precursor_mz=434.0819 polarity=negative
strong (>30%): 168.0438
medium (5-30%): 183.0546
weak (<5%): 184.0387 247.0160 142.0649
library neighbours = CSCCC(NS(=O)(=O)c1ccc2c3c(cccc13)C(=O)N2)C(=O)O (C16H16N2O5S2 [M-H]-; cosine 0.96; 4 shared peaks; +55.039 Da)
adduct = [M-H]-
neutral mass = 435.0889
formula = C22H17N3O5S
smiles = O=C1Nc2ccc(S(=O)(=O)NC(Cc3c[nH]c4ccccc34)C(=O)O)c3cccc1c23
instrument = Orbitrap ID-X
collision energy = NCE 60%
